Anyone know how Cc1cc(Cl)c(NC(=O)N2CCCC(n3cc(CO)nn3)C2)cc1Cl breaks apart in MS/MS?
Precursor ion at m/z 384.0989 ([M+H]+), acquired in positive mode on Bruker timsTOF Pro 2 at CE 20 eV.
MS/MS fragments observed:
384.0992/9, 338.0826/3, 285.0561/100
209.1038/20, 181.0971/5, 163.0872/3
153.1024/9, 137.1078/6, 110.0609/3
84.0815/32
Ion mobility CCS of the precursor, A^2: 187.5
